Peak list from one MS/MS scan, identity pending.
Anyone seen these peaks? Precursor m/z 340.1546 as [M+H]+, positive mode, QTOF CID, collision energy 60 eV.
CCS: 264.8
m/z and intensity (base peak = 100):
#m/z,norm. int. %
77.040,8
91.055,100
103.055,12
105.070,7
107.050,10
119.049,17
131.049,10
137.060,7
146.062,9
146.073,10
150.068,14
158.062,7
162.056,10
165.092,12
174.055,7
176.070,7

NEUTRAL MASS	339.1471
PRECURSOR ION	C20H22NO4+
FRAGMENTS	150.068 C9H10O2+; 119.049 C8H7O+; 91.055 C7H7+
DIAGNOSTIC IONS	107.050 = hydroxybenzyl; 91.055 = benzyl/tropylium; 77.040 = phenyl
FORMULA	C20H21NO4
RDBE	11
GROUPS	amide, methoxy, benzene ring
NAME	2-(2,3-dihydro-1-benzofuran-2-carbonyl)-6,7-dimethoxy-1,2,3,4-tetrahydroisoquinoline
SMILES	COc1cc2c(cc1OC)CN(C(=O)C1Cc3ccccc3O1)CC2
